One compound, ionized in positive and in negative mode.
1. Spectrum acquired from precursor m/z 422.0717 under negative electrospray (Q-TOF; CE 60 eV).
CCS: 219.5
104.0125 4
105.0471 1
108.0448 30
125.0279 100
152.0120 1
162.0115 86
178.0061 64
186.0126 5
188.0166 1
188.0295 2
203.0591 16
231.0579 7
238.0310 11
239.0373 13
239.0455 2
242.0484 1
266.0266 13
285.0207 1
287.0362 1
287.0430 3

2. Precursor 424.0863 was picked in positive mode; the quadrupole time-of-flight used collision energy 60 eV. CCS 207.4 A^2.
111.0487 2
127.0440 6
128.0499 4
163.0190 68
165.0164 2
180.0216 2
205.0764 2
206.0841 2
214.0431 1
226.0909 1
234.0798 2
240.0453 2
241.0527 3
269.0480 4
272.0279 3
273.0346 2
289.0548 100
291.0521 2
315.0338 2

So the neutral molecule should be 423.0790 from 422.0717 as [M-H]-; 423.0790 from 424.0863 as [M+H]+.
Formula: C22H15ClFN3O3. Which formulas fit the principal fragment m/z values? from the [M-H]- precursor, 239.0373 C14H8ClN2-, 162.0115 C9H5ClN-, 108.0448 C6H6NO-, 104.0125 C6H2NO-. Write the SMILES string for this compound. Cc1ccc(C(=O)Nc2ccc(Oc3ccnc4cc(Cl)ccc34)c(F)c2)c(=O)[nH]1.
